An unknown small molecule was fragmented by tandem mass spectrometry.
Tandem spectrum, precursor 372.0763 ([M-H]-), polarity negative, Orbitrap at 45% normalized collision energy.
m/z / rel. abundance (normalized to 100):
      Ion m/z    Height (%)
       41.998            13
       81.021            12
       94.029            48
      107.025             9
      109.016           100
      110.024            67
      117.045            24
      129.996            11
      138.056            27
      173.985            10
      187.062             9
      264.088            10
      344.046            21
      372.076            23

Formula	C16H15N5O4S
Smiles	CCOc1ncccc1S(=O)(=O)NC(=O)c1ccc(-n2cnnc2)cc1
